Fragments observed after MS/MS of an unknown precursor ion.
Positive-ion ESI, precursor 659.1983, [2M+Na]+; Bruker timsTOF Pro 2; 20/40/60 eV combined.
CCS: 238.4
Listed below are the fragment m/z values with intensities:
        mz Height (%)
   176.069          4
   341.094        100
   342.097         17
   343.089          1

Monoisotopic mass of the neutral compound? 318.1038. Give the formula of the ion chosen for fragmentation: C32H36N4NaO6S2+. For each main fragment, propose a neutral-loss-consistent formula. 176.069 C8H11NNaO2+. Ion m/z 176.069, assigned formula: C8H11NNaO2+. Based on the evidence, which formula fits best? C16H18N2O3S. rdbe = 9. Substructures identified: ester; lactam; benzene ring; thiazole. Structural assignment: O=C(CN1CCCCCC1=O)OCc1nc2ccccc2s1.
